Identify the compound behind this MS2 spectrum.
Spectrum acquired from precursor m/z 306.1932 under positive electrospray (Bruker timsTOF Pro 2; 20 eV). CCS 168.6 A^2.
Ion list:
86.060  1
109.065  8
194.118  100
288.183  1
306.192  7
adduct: [M+H]+
formula: C15H23N5O2
name: rac-(1R,2S)-N-[(3-methyl-1H-1,2,4-triazol-5-yl)methyl]-2-(2-oxopyrrolidin-1-yl)cyclohexane-1-carboxamide
smiles: C1CC(=O)N(C2CCCCC2C(=O)NCc2nc(C)n[nH]2)C1
